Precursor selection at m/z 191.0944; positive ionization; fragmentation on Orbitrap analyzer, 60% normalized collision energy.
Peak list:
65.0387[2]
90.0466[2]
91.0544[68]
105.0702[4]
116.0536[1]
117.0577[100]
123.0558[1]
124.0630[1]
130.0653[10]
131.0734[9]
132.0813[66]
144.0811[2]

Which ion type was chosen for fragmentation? [M]+. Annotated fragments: 132.0813 C9H10N+; 131.0734 C9H9N+; 130.0653 C9H8N+; 117.0577 C8H7N+; 105.0702 C8H9+; 91.0544 C7H7+. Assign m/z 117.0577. C8H7N+. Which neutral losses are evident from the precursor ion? C2H4O2 (acetic acid) to 131.0734. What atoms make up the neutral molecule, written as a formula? C11H13NO2. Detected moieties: carboxylic acid; aniline nitrogen; benzene ring. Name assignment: 2-(1-methyl-2,3-dihydro-1H-indol-3-yl)acetic acid. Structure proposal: CN1CC(CC(=O)O)c2ccccc21.
